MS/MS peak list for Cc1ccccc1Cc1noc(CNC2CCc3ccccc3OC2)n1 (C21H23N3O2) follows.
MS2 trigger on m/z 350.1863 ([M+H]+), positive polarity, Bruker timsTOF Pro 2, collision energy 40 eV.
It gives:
176.1076	100	C11H14NO+
161.0840	12	C10H11NO+
147.0826	59	C10H11O+
145.0652	59	C10H9O+
132.0663	10
130.0666	2	C9H8N+
127.0546	10	C10H7+
120.0821	9	C8H10N+
119.0860	13	C9H11+
119.0495	9	C8H7O+
117.0702	33	C9H9+
115.0544	6	C9H7+
107.0495	10	C7H7O+
105.0703	16	C8H9+
91.0546	52	C7H7+
Ion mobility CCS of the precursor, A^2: 186.3
